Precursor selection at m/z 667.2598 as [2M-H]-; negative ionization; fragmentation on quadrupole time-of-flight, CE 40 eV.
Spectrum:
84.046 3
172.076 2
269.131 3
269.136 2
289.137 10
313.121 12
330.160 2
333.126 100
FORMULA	C17H19FN2O4
FRAGMENTS	333.126 C17H18FN2O4-
SMILES	O=C(O)c1ccc(NC(=O)C2CCCN(C(=O)C3CC3)C2)c(F)c1
